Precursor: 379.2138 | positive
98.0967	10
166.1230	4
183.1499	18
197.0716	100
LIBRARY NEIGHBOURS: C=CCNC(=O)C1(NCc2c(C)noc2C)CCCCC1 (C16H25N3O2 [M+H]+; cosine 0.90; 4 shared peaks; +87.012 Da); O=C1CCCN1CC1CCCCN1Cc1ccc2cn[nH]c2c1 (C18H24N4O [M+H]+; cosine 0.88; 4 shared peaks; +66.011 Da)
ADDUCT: [M+H]+
CANDIDATE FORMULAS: C15H26N10S (+0.7 ppm), C22H26N4O2 (+2.5 ppm), C19H30ClF3N2 (+4.1 ppm), C14H31ClN8S (-4.1 ppm), C19H32F2O3S (+6.6 ppm); 50 CHNOPSFCl formulas within 10 ppm
FORMULA: C22H26N4O2
SMILES: O=C(Nc1ccnc(-c2ccccc2)c1)N1CCCC(N2CCCC2=O)CC1
INSTRUMENT: Bruker timsTOF Pro 2
COLLISION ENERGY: 40 eV
CCS: 195.9
